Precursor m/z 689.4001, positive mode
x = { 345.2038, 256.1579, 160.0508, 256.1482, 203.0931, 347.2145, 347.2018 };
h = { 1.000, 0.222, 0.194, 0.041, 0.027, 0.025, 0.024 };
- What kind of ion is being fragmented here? [2M+H]+
- Neutral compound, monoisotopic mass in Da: 344.1961
- What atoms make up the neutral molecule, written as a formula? C17H24N6O2
- In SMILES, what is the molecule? C1CN(C(=O)c2cnc3n[nH]c(C)c3c2)C(C)(C)CN1C(=O)N(C)C
- Title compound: N,N,3,3-tetramethyl-4-{3-methyl-2H-pyrazolo[3,4-b]pyridine-5-carbonyl}piperazine-1-carboxamide
- Which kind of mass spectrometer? Bruker timsTOF Pro 2
- Which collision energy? 40 eV
- Collision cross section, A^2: 273.1
